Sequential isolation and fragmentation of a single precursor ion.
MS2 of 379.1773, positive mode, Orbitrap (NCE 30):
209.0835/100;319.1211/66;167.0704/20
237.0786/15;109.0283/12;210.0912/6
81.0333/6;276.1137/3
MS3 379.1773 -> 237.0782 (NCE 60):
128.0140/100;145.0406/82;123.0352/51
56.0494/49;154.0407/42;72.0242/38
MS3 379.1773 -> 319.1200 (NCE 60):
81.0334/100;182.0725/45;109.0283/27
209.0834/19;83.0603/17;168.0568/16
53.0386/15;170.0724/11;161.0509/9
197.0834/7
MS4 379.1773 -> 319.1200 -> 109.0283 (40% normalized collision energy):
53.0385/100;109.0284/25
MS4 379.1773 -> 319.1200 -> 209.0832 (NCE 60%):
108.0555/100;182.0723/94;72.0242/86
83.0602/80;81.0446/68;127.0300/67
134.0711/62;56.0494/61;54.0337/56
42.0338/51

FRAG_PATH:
C18H24FN4O4+ -(C8H14O2)-> C10H10FN4O2+
C18H24FN4O4+ -(C3H8O)-> C15H16FN4O3+ -(C9H11FN4O)-> C6H5O2+
C18H24FN4O4+ -(C3H8O)-> C15H16FN4O3+ -(C6H6O2)-> C9H10FN4O+
Which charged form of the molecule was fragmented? [M+H]+. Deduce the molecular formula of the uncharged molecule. C18H23FN4O4. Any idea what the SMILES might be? Cc1nc(N2CCN(C(=O)c3ccc(COC(C)C)o3)CC2)[nH]c(=O)c1F.
